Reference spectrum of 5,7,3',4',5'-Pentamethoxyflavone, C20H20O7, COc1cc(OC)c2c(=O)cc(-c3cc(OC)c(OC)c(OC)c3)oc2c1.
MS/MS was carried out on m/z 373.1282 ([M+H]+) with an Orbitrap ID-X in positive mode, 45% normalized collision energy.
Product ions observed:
m=312.099 i=1.00 "C18H16O5+"
m=343.081 i=0.53 "C18H15O7+"
m=373.128 i=0.38 "C20H21O7+"
m=357.096 i=0.31 "C19H17O7+"
m=284.104 i=0.19 "C17H16O4+"
m=339.086 i=0.16 "C19H15O6+"
m=283.096 i=0.15 "C17H15O4+"
m=358.104 i=0.13 "C19H18O7+"
